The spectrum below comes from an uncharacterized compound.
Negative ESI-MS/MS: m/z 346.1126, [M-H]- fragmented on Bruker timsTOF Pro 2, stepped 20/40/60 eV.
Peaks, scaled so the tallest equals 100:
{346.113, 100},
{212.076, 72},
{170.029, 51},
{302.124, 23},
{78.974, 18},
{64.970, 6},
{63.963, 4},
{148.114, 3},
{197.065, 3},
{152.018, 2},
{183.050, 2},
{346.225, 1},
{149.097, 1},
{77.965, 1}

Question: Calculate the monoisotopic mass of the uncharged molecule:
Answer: 347.1191
Question: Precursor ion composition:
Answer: C18H20NO4S-
Question: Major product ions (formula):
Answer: 302.124 C17H20NO2S-, 212.076 C10H14NO2S-, 170.029 C7H8NO2S-, 78.974 HNO2S-, 64.970 HO2S-, 63.963 O2S-
Question: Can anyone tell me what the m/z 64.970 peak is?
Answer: HO2S-
Question: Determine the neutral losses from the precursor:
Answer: CO2 (carbon dioxide) to 302.124
Question: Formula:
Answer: C18H21NO4S
Question: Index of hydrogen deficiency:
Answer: 9
Question: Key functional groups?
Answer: carboxylic acid, sulfonamide, benzene ring
Question: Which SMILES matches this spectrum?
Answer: O=C(O)c1ccc(CNS(=O)(=O)c2c(C)c(C)cc(C)c2C)cc1
